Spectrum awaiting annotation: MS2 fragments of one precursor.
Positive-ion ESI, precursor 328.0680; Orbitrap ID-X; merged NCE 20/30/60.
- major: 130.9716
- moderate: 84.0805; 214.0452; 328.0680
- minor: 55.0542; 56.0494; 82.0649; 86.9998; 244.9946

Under [M+H]+, neutral M equals 328.0680 - 1.0073 = 327.0607 Da.
Elemental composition C14H15ClFN3OS (-0.4 ppm, RDBE 8), picked from 39 formulas within 5 ppm.
Annotated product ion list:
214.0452 C10H13ClNS+, loss of C4H3FN2O
130.9716 C5H4ClS+, loss of C9H12FN3O
84.0805 C5H10N+, loss of C9H6ClFN2OS; tetrahydropyridinium (piperidine type)
Parts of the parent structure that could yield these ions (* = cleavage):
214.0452 *C1CCN(Cc2ccc(Cl)s2)CC1
130.9716 *Cc1ccc(Cl)s1
84.0805 *C1CCN(*)CC1
Taken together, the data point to Fc1cnc(OC2CCN(Cc3ccc(Cl)s3)CC2)nc1 (C14H15ClFN3OS).
